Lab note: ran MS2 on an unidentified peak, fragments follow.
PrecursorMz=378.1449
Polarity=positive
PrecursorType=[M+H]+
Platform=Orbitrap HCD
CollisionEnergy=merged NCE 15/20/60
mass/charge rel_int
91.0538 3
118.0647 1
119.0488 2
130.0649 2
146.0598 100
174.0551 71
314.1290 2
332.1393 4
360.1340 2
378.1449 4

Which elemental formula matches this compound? C21H19N3O4
Suggested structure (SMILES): O=C(CN1Cc2ccccc2C1=O)NC(Cc1c[nH]c2ccccc12)C(=O)O
